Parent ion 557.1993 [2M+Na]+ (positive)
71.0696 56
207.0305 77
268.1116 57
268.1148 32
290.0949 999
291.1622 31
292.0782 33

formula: C12H17N3O2S
instrument: Bruker timsTOF Pro 2
collision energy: stepped 20/40/60 eV
ccs: 224.6
